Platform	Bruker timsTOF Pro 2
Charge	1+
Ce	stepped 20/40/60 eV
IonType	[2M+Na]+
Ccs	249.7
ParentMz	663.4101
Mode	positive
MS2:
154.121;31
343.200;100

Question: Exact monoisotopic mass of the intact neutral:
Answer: 320.2100
Question: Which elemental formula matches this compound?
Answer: C18H28N2O3
Question: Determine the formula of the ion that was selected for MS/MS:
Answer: C36H56N4NaO6+
Question: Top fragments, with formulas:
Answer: 343.200 C18H28N2NaO3+; 154.121 C7H17NNaO+
Question: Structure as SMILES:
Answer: CC(C)N(CC(C)(C)O)C(=O)NCC1CCOc2ccccc21
